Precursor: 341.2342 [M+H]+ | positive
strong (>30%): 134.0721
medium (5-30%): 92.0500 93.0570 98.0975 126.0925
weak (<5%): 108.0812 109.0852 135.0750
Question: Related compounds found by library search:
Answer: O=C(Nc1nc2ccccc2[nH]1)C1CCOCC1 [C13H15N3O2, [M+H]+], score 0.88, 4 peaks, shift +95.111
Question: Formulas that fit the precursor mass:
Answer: C20H28N4O (+1.8 ppm), C16H33FO6 (+2.4 ppm), C19H32O5 (+5.7 ppm), C15H34FN2O3P (-6.4 ppm), C16H34ClFN2O2 (-6.9 ppm); 21 CHNOPSFCl formulas within 10 ppm
Question: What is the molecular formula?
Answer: C20H28N4O
Question: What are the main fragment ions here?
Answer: 134.0721 C7H8N3+; 126.0925 C7H12NO+; 98.0975 C6H12N+; 93.0570 C6H7N+; 92.0500 C6H6N+
Question: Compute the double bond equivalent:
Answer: 9
Question: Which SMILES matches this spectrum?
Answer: CC1CC(C(=O)Nc2nc3ccccc3n2C2CCCCC2)CCN1
Question: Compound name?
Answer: (2S,4S)-N-(1-cyclohexyl-1H-1,3-benzodiazol-2-yl)-2-methylpiperidine-4-carboxamide
Question: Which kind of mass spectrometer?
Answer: Bruker timsTOF Pro 2
Question: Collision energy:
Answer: 60 eV
Question: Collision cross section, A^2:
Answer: 262.8
